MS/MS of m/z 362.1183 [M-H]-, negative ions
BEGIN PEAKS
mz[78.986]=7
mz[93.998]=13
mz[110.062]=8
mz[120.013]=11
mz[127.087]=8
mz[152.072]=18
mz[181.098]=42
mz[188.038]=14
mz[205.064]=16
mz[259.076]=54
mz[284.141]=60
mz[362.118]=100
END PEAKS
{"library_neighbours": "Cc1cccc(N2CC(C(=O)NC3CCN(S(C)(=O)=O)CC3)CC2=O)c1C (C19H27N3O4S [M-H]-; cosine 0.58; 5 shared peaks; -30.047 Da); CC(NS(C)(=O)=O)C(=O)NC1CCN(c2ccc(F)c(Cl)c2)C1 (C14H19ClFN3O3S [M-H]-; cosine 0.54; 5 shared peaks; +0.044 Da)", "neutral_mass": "363.1253", "formula": "C17H21N3O4S", "precursor_ion": "C17H20N3O4S-", "fragments": "284.141 C16H18N3O2-; 205.064 C7H13N2O3S-; 188.038 C7H10NO3S-; 181.098 C9H13N2O2-; 93.998 CH4NO2S-", "rdbe": "9", "smiles": "CS(=O)(=O)N1CCCC(C(=O)NCc2cc(-c3ccccc3)no2)C1", "instrument": "Bruker timsTOF Pro 2", "collision_energy": "20/40/60 eV combined", "ccs": "187.8"}
